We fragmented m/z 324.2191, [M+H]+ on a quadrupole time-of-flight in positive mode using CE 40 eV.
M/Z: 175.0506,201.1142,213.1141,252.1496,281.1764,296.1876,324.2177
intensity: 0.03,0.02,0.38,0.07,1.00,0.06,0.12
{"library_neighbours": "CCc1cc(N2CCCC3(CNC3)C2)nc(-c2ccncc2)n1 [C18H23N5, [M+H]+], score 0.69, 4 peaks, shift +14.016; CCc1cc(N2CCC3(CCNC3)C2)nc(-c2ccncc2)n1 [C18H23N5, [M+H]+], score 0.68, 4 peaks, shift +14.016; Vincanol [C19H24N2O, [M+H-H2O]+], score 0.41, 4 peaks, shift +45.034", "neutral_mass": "323.2110", "formula": "C19H25N5", "rdbe": "10", "groups": "primary amine; pyridine; piperidine; pyrimidine", "smiles": "c1cc(-c2nc(CC)cc(N3CCC4(CCC4N)CC3)n2)ccn1"}
